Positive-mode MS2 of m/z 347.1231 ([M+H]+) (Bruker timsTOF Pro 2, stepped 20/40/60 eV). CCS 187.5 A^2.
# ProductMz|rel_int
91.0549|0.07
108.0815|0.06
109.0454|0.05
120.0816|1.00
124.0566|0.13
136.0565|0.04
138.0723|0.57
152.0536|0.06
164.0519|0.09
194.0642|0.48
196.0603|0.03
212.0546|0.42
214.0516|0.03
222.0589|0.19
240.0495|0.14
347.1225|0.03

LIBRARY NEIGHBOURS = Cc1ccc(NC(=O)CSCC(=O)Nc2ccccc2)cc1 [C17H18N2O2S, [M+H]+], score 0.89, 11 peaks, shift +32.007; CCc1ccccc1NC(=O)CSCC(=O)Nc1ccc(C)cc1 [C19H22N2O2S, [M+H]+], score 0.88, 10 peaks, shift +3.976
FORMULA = C18H19FN2O2S
GROUPS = amide, thioether, benzene ring, aryl fluoride
SMILES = Cc1ccc(NC(=O)CSCC(=O)Nc2cc(F)ccc2C)cc1
NAME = 2-({[(5-fluoro-2-methylphenyl)carbamoyl]methyl}sulfanyl)-N-(4-methylphenyl)acetamide
